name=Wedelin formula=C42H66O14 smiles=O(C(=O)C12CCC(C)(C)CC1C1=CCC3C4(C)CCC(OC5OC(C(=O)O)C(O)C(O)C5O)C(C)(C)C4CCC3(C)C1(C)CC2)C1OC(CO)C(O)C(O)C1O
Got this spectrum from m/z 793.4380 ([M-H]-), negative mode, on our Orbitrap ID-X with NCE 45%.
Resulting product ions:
#ProductMz	norm. int.
75.008	999
85.029	543
113.024	372
569.384	80
95.014	79
59.014	73
71.013	72
455.353	70
157.014	63
99.008	62
72.993	48
175.025	45
129.019	45
57.034	40
87.008	36
631.381	33
